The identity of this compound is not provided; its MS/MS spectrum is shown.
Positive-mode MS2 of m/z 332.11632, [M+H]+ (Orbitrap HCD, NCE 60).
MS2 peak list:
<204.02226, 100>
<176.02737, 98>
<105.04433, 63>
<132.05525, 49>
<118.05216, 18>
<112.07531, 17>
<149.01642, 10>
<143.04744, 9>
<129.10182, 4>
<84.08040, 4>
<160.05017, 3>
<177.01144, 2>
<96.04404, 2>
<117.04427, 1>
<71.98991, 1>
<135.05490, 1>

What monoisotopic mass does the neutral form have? 331.1103
Determine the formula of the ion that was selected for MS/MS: C15H18N5O2S+
Which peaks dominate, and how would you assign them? 204.02226 C9H6N3OS+; 176.02737 C8H6N3S+; 129.10182 C6H13N2O+; 118.05216 C7H6N2+; 112.07531 C6H10NO+; 105.04433 C6H5N2+; 84.08040 C5H10N+
Any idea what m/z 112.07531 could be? C6H10NO+
To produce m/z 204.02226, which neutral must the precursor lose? C6H12N2O
Signature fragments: 84.08040 = tetrahydropyridinium (piperidine type)
State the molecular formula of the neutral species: C15H17N5O2S
Count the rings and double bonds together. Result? 10
Anyone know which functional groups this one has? amide; aniline nitrogen; pyridine; piperidine
Suggested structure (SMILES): NC(=O)C1CCN(C(=O)c2snc(-c3ccccn3)c2N)CC1
Any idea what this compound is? 1-[4-AMINO-3-(PYRIDIN-2-YL)-1,2-THIAZOLE-5-CARBONYL]PIPERIDINE-4-CARBOXAMIDE
